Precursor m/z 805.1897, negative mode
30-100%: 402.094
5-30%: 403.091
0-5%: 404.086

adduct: [2M-H]-
formula: C16H22ClN3O5S
instrument: Bruker timsTOF Pro 2
collision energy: 40 eV
ccs: 276.1
